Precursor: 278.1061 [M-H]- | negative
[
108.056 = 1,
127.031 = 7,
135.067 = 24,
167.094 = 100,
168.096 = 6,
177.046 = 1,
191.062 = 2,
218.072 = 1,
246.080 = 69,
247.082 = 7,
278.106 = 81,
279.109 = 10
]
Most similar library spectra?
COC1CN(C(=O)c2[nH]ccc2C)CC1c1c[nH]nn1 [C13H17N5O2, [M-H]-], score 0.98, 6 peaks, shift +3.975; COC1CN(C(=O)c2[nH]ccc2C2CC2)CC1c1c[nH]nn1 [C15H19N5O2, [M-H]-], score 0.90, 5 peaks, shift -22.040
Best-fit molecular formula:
C12H14FN5O2
Precursor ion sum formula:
C12H13FN5O2-
Exercise: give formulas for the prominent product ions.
246.080 C11H9FN5O-; 167.094 C7H11N4O-; 135.067 C6H7N4-; 127.031 C5H4FN2O-
Which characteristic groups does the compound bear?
amide; methoxy; pyrrolidine; aryl fluoride
Please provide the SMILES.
COC1CN(C(=O)c2cc(F)c[nH]2)CC1c1c[nH]nn1
Title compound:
4-[(3S,4S)-1-(4-fluoro-1H-pyrrole-2-carbonyl)-4-methoxypyrrolidin-3-yl]-1H-1,2,3-triazole
Which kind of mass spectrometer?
Bruker timsTOF Pro 2
CE:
20 eV
Collision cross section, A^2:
159.8
